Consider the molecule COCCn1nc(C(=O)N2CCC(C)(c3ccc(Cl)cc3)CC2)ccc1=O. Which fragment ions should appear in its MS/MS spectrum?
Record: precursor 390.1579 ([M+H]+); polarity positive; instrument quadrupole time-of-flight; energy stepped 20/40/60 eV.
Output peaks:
mz = np.array([115.055, 116.063, 123.056, 125.017, 130.078, 137.016, 143.086, 151.038, 165.048, 179.027, 181.062, 193.078, 194.074, 236.084, 358.132, 390.159])
I = np.array([4, 4, 3, 7, 3, 3, 3, 33, 6, 4, 9, 4, 8, 6, 100, 90])
Collision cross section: 195.8
